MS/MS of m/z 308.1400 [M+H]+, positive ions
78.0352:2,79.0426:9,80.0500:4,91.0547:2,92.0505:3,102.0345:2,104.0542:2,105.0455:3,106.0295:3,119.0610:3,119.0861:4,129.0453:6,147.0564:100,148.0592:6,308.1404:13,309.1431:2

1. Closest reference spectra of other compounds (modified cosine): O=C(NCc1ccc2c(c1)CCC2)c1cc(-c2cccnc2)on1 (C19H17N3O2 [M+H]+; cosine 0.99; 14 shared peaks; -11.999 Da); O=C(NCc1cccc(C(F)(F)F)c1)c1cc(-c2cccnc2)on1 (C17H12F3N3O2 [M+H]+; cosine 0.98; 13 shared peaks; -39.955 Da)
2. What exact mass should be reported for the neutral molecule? 307.1321
3. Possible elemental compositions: C18H17N3O2 (+2.1 ppm), C10H18F5N3O2 (+2.6 ppm), C10H21F4N3OS (-4.6 ppm); 31 CHNOPSFCl formulas within 10 ppm
4. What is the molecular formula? C18H17N3O2
5. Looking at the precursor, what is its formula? C18H18N3O2+
6. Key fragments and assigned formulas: 147.0564 C8H7N2O+, 129.0453 C8H5N2+, 119.0861 C9H11+, 80.0500 C5H6N+, 79.0426 C5H5N+
7. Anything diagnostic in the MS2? 91.0547 = benzyl/tropylium
8. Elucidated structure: CCc1ccc(CNC(=O)c2cc(-c3cccnc3)on2)cc1
9. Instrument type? Bruker timsTOF Pro 2
10. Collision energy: stepped 20/40/60 eV
11. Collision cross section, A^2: 192.0
